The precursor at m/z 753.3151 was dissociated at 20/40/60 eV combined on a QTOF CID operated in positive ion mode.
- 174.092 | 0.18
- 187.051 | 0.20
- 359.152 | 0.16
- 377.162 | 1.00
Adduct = [2M+H]+
Formula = C21H20N4O3
Precursor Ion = C42H41N8O6+
Fragments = 377.162 C21H21N4O3+; 187.051 C10H7N2O2+; 174.092 C11H12NO+
Smiles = Cc1ccc(N2CCC(NC(=O)c3cccc(-c4nnc(C)o4)c3)C2=O)cc1
